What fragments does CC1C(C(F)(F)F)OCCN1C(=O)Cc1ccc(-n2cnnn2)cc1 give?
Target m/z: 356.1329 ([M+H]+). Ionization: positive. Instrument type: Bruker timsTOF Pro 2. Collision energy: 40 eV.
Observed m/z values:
104.050 3 C7H6N+
131.061 100
159.055 7
160.075 9 C10H10NO+
170.079 4 C6H11F3NO+
187.062 12 C9H7N4O+
286.105 6 C14H15F3NO2+
356.133 12 C15H17F3N5O2+
CCS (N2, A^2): 192.9
